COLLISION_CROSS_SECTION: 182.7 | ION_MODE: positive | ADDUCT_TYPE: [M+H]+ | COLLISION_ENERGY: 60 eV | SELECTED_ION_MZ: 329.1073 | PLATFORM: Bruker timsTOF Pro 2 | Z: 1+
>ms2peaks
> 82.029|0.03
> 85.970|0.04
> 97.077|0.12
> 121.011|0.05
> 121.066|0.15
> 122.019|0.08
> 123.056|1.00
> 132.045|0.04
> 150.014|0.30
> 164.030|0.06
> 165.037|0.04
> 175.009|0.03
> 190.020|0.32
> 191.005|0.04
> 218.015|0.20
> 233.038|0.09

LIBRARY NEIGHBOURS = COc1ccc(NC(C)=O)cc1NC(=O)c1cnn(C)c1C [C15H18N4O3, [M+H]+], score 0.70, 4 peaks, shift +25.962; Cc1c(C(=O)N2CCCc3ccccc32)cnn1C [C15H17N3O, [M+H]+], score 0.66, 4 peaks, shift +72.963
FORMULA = C16H16N4O2S
FRAGMENTS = 233.038 C11H9N2O2S+; 218.015 C10H6N2O2S+; 190.020 C9H6N2OS+; 175.009 C7H3N4S+; 123.056 C6H7N2O+; 97.077 C5H9N2+
SMILES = COc1ccc(-c2csc(NC(=O)c3cc(C)nn3C)n2)cc1
